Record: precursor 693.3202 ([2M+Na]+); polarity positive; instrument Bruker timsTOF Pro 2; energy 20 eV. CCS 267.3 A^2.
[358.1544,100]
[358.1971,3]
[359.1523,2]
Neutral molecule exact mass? 335.1645. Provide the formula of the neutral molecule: C17H22FN3O3.
